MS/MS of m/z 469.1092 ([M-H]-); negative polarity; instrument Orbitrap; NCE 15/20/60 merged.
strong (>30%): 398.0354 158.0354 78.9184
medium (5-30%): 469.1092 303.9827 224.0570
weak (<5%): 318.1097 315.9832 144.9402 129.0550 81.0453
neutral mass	470.1178
formula	C20H23BrN8O
precursor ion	C20H22BrN8O-
neutral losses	C4H9N (pyrrolidine) to 398.0354
class	N-phenylureas
smiles	O=C(Nc1cccc(Nc2ncc(Br)c(NCCc3cnc[nH]3)n2)c1)N1CCCC1
